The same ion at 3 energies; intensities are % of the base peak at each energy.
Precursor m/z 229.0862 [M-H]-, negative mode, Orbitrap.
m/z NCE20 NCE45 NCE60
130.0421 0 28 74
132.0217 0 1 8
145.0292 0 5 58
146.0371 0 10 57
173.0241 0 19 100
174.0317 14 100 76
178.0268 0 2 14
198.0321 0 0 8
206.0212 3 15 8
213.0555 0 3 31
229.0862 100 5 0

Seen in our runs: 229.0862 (C14H13O3-) tops the low-energy scan, 173.0241 (C10H5O3-) tops the high-energy scan.
Q: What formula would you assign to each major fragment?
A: 213.0555 C13H9O3-, 174.0317 C10H6O3-, 173.0241 C10H5O3-, 146.0371 C9H6O2-, 145.0292 C9H5O2-, 130.0421 C9H6O-
Q: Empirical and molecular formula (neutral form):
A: C14H14O3
Q: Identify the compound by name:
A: Demethylsuberosin
Q: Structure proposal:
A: CC(C)=CCc1cc2ccc(=O)oc2cc1O
Q: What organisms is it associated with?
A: Angelica gigas, Brosimum rubescens and 7 more
